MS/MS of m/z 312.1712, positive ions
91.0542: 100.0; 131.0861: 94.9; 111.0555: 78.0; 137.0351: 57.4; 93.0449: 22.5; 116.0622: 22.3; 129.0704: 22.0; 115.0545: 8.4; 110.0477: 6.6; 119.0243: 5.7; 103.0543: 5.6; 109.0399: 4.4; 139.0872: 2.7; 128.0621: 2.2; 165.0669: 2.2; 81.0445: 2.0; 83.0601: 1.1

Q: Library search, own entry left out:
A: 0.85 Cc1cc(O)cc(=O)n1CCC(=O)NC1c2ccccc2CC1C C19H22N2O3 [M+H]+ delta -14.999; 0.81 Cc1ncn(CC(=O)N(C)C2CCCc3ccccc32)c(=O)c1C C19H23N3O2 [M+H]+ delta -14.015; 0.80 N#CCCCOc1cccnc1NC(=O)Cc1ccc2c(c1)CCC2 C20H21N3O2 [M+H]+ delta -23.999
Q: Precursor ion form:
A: [M+H]+
Q: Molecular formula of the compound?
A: C18H21N3O2
Q: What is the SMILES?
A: C(C)Oc1ncccc1NC(=O)NC(c1ccccc1)C1CC1
Q: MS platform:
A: Bruker timsTOF Pro 2
Q: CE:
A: 40 eV
Q: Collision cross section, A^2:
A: 175.4
